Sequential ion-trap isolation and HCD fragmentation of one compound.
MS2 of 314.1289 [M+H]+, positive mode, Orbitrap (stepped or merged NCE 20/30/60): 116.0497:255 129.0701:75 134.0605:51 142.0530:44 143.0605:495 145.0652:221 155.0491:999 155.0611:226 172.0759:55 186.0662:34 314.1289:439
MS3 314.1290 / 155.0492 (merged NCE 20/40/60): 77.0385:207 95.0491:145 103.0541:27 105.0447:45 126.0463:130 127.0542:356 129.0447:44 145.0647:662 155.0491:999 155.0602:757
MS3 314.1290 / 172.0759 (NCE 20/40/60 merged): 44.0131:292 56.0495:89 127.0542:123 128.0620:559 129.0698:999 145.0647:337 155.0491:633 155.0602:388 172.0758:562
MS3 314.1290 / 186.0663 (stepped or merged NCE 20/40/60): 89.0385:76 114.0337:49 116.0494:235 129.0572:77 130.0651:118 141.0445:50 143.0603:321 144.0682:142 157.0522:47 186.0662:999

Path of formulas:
C20H16N3O+, minus C9H9N3 gives C11H7O+
C20H16N3O+, minus C9H6N2 gives C11H10NO+
C20H16N3O+, minus C10H8 gives C10H8N3O+
{"formula": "C20H15N3O", "smiles": "O=C(NN=Cc1c[nH]c2ccccc12)c1cccc2ccccc12"}
